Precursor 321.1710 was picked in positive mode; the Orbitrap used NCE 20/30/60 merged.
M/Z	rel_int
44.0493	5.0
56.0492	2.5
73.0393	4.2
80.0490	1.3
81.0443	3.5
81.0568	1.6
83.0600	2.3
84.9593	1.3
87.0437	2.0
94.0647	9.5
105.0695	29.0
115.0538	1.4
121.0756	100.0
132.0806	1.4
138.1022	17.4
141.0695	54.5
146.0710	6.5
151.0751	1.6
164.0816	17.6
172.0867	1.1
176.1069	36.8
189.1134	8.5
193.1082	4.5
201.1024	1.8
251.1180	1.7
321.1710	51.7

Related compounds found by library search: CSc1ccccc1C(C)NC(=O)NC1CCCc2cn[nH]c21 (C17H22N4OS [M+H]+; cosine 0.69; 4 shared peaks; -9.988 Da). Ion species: [M+H]+. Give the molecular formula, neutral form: C19H20N4O. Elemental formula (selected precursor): C19H21N4O+. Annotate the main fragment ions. 164.0816 C8H10N3O+, 141.0695 C11H9+, 121.0756 C7H9N2+. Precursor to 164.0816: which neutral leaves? C11H11N. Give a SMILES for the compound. O=C(NCc1cccc2ccccc12)NC1CCn2nccc2C1.
